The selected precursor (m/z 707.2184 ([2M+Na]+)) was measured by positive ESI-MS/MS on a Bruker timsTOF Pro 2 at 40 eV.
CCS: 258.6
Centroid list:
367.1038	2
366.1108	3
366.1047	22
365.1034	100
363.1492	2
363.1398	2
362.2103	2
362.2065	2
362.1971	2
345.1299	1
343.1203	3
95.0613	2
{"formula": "C17H18N4O2S", "rdbe": "11", "smiles": "COc1ccc(-c2ncc(C(=O)N(C)Cc3nccn3C)s2)cc1"}
